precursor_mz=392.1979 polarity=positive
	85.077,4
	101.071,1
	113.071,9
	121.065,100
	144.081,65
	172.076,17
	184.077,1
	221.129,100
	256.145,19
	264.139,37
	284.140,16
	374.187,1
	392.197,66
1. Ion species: [M+H]+
2. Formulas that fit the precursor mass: C20H32ClF2NS (-1.5 ppm), C23H25N3O3 (+2.6 ppm), C20H29ClF3NO (+4.2 ppm), C14H31ClFN3O6 (+5.3 ppm); 78 CHNOPSFCl formulas within 10 ppm
3. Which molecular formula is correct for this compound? C23H25N3O3
4. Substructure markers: 121.065 = methoxybenzyl
5. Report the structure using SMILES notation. c1(OC)ccc(CN2CCC(NC(=O)Cc3c[nH]c4c(C)cccc34)C2=O)cc1
6. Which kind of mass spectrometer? Bruker timsTOF Pro 2
7. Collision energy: 20 eV
8. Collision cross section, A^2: 199.4
